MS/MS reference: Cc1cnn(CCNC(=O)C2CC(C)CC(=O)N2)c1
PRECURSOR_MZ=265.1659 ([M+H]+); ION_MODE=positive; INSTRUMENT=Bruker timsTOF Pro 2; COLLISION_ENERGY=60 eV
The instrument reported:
strong (>30%): 72.0444 [C3H6NO+] 69.0336 [C4H5O+]
medium (5-30%): 83.0603 [C4H7N2+] 112.0754 [C6H10NO+]
weak (<5%): 109.0757 [C6H9N2+]
